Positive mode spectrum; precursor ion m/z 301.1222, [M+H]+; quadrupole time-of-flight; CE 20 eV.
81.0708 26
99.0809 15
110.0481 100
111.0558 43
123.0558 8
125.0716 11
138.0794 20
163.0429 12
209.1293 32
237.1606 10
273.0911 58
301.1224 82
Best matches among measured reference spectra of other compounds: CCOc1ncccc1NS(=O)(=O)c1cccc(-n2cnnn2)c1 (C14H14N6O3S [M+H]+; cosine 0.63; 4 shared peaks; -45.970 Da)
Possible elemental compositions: C13H20N2O4S (+1.8 ppm), C11H22F2N2OS2 (+2.5 ppm), C16H16F4O (+4.0 ppm), C12H23F2O2PS (+8.3 ppm); 44 CHNOPSFCl formulas within 10 ppm
Give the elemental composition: C13H20N2O4S
Output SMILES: CCOc1ncccc1NS(=O)(=O)CC1CCCCO1
